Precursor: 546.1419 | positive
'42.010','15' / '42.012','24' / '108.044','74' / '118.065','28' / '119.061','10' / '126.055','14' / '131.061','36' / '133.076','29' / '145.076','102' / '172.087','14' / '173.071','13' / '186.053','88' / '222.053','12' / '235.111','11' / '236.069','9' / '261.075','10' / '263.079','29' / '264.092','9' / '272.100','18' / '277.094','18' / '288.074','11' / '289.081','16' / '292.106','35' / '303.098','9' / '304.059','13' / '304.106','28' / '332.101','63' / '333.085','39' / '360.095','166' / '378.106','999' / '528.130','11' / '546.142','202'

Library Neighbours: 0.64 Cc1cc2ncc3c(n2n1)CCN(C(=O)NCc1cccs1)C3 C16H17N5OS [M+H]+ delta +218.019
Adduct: [M+H]+
Candidate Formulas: C25H22F3N5O4S (+0.3 ppm), C24H33Cl2N3O3S2 (+1.1 ppm), C13H25F5N9O5PS (-2.0 ppm), C21H29FN5O5PS2 (+2.7 ppm); 296 CHNOPSFCl formulas within 5 ppm
Formula: C25H22F3N5O4S
Precursor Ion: C25H23F3N5O4S+
Fragments: 360.095 C18H13F3N3O2+, 332.101 C17H13F3N3O+, 292.106 C15H13F3N3+
Class: Organoheterocyclic compounds > Pyridines and derivatives > Pyrazolylpyridines
Smiles: Cc1c(-c2ccnn2C)cc(C(=O)NCc2ccc(S(C)(=O)=O)cn2)c(=O)n1-c1cccc(C(F)(F)F)c1
Instrument: Orbitrap ID-X
Collision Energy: merged NCE 20/30/60
